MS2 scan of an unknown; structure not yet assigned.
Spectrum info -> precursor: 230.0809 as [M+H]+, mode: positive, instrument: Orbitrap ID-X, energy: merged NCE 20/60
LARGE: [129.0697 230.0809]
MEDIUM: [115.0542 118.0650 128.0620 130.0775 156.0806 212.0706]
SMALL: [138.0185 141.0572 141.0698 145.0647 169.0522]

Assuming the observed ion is [M+H]+, M is 230.0809 - 1.0073 = 229.0736 Da.
8 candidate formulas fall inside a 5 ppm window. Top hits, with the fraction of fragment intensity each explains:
C11H13F2NS -0.2 ppm, 72%
C13H11NO3 -1.2 ppm, 100%
C5H13ClFN5O2 -2.4 ppm, 22%
C7H12N5O2P +3.3 ppm, 84%
C6H17ClN3O2P -4.7 ppm, 64%
m/z 138.0185 is explained by C13H11NO3 as C6H4NO3+; no subformula of C7H12N5O2P matches it.
Formula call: C13H11NO3 | -1.2 ppm | RDBE 9
So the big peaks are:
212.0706 C13H10NO2+, loss of water (H2O)
169.0522 C11H7NO+, loss of C2H5O2
156.0806 C11H10N+, loss of C2H2O3
141.0572 C10H7N+, loss of C3H5O3
Annotated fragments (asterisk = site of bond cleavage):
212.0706 *C(=O)c1ccc(-c2cccc(C)c2)[nH]c1=O
169.0522 *c1cccc(-c2ccc(*)c(=O)[nH]2)c1
Output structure c1cc(C(=O)O)c(=O)[nH]c1-c1cccc(C)c1, formula C13H11NO3.
